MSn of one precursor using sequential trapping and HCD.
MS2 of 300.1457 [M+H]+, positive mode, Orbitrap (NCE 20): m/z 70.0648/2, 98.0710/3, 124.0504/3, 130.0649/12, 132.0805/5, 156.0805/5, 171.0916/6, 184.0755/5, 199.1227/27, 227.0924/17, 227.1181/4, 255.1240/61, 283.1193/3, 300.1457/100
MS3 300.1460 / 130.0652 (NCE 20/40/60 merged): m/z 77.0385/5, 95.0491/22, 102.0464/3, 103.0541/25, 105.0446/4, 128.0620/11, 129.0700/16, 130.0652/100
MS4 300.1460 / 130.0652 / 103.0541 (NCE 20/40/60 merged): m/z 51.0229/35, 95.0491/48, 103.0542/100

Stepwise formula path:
C15H18N5O2+, minus C6H10N4O2 gives C9H8N+, minus CHN gives C8H7+
Formula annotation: C15H17N5O2
SMILES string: CCn1nncc1C(=O)N1Cc2ccccc2CC1C(N)=O
